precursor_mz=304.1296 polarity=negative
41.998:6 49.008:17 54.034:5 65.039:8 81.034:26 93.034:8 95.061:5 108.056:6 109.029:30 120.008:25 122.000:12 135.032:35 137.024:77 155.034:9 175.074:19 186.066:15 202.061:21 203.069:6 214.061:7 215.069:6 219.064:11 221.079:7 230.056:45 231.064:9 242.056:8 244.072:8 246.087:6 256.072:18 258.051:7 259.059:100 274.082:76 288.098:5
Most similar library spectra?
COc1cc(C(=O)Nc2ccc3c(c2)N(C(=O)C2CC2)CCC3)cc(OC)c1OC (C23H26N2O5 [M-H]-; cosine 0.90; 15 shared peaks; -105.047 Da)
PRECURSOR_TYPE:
[M-H]-
From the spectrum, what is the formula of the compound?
C15H19N3O4
Formula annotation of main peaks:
274.082 C13H12N3O4-; 256.072 C13H10N3O3-; 244.072 C12H10N3O3-; 108.056 C5H6N3-; 41.998 CNO-
Characteristic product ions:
41.998 = cyanate
What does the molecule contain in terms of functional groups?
amide, methoxy, benzene ring, pyrazole
Structure, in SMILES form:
COc1cc(C(=O)Nc2cc(C)nn2C)cc(OC)c1OC
Instrument:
Orbitrap ID-X
Which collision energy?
NCE 60%
